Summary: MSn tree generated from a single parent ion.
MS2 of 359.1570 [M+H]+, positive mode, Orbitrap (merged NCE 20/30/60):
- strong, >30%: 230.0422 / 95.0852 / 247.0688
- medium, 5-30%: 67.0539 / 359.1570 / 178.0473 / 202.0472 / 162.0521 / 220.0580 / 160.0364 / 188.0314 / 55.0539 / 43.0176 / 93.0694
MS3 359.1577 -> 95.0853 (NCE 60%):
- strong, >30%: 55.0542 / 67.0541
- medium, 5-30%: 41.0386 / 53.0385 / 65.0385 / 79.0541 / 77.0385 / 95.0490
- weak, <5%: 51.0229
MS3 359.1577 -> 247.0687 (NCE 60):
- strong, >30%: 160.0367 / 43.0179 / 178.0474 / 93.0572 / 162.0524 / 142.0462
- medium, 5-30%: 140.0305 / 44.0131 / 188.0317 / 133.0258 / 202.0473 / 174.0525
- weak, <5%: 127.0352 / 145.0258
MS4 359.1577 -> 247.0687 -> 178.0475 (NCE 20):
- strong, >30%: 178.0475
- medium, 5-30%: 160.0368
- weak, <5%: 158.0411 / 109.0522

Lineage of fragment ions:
C17H22F3N2O3+ -(C10H11F3N2O3)-> C7H11+
C17H22F3N2O3+ -(C7H12O)-> C10H10F3N2O2+
formula: C17H21F3N2O3
smiles: CC(=O)Nc1cc(C(=O)NC2CCC(CO)CC2)cc(C(F)(F)F)c1
